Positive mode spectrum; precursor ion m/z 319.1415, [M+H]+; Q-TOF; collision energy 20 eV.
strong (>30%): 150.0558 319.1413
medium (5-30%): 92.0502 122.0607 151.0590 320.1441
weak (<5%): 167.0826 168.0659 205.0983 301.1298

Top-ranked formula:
C15H18N4O4
Top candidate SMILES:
COc1cc(C)cnc1C(=O)NC1COCC1Oc1cn[nH]c1
